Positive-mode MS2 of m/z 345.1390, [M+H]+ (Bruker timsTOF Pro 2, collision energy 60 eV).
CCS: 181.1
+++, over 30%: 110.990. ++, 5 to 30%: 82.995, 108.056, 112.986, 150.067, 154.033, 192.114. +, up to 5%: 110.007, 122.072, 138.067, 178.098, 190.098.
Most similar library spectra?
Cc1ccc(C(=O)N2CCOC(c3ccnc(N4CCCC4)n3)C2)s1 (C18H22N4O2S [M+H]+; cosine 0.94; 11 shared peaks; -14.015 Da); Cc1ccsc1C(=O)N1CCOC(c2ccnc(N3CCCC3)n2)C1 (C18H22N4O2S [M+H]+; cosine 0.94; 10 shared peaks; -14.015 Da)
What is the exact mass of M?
344.1307
Possible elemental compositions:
C25H16N2 (+1.1 ppm), C17H20N4O2S (+3.0 ppm), C12H21ClN8S (+5.5 ppm), C11H20ClF3N6O (-6.4 ppm); 71 CHNOPSFCl formulas within 10 ppm
Which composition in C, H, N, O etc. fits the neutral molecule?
C17H20N4O2S
Formula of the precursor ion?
C17H21N4O2S+
Name:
2-[2-(pyrrolidin-1-yl)pyrimidin-4-yl]-4-(thiophene-2-carbonyl)morpholine
Assigned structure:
O=C(c1cccs1)N1CCOC(c2ccnc(N3CCCC3)n2)C1
